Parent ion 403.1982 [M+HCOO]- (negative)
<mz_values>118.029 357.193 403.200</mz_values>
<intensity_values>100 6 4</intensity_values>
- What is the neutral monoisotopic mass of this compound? 358.2005
- Suggest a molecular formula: C19H26N4O3
- Neutral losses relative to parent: CH2O2 (formic acid from the adduct) to 357.193
- Rings/DBs: 9
- What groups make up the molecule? amide; nitrile; urea; benzene ring; piperazine
- In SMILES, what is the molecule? CC(C)(C)C(=O)N1CCN(C(=O)NCCOc2ccc(C#N)cc2)CC1
- Instrument: Bruker timsTOF Pro 2
- Collision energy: 20 eV
- Collision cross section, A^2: 203.7
